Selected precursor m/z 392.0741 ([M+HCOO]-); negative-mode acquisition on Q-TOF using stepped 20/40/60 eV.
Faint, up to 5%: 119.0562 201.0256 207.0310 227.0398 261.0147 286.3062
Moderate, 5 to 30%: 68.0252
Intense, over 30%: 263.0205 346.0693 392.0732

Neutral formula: C13H13ClF3N5O
Tentative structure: OC1(Cn2ccnn2)CCN(c2ncc(C(F)(F)F)cc2Cl)C1
